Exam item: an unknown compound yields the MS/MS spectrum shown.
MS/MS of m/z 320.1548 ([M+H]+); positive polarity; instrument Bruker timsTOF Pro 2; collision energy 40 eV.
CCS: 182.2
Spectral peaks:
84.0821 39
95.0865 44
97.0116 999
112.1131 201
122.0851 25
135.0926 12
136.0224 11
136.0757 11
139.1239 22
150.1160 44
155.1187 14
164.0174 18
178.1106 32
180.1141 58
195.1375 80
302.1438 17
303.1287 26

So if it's [M+H]+, the molecule itself is 320.1548 - 1.0073 = 319.1475 Da.
Within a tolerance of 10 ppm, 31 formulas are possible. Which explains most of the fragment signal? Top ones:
C12H22FN5O2S -0.9 ppm, 99%
C13H26N3O2PS -2.5 ppm, 99%
C15H21N5OS +2.6 ppm, 100%
C14H26ClN3OS -3.1 ppm, 98%
C12H19F2N5O3 +6.0 ppm, 100%
Explained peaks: C15H21N5OS ties C12H19F2N5O3. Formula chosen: C15H21N5OS (+2.6 ppm, RDBE 8).
How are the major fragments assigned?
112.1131 C7H14N+, loss of C8H8N4OS
97.0116 C5H5S+, loss of C10H17N5O
95.0865 C7H11+, loss of C8H11N5OS
84.0821 C5H10N+, loss of C10H12N4OS; tetrahydropyridinium (piperidine type)
Structural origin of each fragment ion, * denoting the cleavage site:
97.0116 *Cc1cccs1
Note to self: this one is CC(N)C1CCCCN1C(=O)c1cn(Cc2cccs2)nn1, C15H21N5OS.
A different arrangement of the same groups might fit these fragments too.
